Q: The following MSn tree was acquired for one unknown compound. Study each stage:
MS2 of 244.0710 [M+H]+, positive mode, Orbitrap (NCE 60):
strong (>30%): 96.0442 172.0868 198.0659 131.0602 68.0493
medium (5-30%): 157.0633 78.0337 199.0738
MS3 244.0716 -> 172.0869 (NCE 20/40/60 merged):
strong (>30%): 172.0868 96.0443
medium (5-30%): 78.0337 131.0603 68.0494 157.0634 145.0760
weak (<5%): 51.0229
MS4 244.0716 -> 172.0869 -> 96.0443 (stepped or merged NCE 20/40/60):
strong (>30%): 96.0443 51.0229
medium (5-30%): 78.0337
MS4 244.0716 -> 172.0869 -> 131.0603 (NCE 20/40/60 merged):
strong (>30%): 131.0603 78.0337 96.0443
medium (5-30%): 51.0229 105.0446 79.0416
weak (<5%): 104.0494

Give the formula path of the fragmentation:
C12H10N3O3+ -(C2O3)-> C10H10N3+ -(C2H3N)-> C8H7N2+
Give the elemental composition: C12H9N3O3. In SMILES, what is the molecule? Cn1c(C(=O)O)cc2c(=O)n3ccccc3nc21.
